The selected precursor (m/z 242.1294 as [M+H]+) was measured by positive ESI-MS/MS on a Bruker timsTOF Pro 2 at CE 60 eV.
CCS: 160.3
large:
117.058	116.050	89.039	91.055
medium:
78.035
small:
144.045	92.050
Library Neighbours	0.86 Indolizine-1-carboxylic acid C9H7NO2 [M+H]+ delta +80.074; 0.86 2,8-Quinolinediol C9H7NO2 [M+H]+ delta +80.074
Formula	C14H15N3O
Fragments	144.045 C9H6NO+; 117.058 C8H7N+; 116.050 C8H6N+; 78.035 C5H4N+
Rdbe	9
Smiles	CCC(CC#N)NC(=O)c1cc2ccccn2c1
Name	N-(1-cyanobutan-2-yl)indolizine-2-carboxamide
